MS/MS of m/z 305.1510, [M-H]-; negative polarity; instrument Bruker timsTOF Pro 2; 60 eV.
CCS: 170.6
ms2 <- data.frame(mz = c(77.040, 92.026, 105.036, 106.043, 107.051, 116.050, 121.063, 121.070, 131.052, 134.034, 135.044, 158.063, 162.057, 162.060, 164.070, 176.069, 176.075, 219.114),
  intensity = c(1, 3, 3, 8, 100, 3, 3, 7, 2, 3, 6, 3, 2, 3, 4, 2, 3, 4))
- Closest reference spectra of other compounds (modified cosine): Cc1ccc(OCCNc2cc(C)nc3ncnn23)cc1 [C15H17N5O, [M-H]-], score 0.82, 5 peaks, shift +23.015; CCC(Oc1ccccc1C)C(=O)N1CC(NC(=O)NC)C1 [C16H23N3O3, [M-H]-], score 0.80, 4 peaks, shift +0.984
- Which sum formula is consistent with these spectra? C16H22N2O4
- Exercise: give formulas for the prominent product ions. 219.114 C12H15N2O2-, 135.044 C8H7O2-, 116.050 C8H6N-, 107.051 C7H7O-, 106.043 C7H6O-
- Please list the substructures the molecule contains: carboxylic acid, amide, phenol, tertiary amine, benzene ring, piperazine
- Candidate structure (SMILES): Cc1ccc(C(=O)N2CCN(C(C)CC(=O)O)CC2)c(O)c1
